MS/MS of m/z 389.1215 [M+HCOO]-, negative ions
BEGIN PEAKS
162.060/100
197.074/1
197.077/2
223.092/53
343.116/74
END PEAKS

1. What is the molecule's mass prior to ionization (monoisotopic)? 344.1228
2. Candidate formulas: C15H24N2O3S2 (+1.3 ppm), C14H21ClN4O4 (-5.3 ppm), C23H17FO2 (+5.9 ppm), C14H23ClF2O5 (+9.0 ppm), C15H17ClN8 (-9.2 ppm); 78 CHNOPSFCl formulas within 10 ppm
3. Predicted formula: C15H24N2O3S2
4. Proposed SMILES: C(c1ccc(C)s1)C(C)NC(=O)N1CCS(=O)(=O)C(C)C1C
5. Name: 2,3-dimethyl-N-[1-(5-methylthiophen-2-yl)propan-2-yl]-1,1-dioxo-1lambda6-thiomorpholine-4-carboxamide
6. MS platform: Bruker timsTOF Pro 2
7. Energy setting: 20 eV
8. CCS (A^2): 187.5
